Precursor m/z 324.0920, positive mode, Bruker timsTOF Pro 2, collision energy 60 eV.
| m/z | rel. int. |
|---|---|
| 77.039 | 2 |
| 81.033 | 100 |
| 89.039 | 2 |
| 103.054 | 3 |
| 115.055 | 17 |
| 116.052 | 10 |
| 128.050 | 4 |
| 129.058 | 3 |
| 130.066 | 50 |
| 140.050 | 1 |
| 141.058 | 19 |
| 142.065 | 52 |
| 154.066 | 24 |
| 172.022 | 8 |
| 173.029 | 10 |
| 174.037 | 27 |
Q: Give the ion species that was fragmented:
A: [M+H]+
Q: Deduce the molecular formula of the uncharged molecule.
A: C16H13N5OS
Q: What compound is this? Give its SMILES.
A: c1coc(Cn2nnnc2SCc2cccc3cccnc23)c1
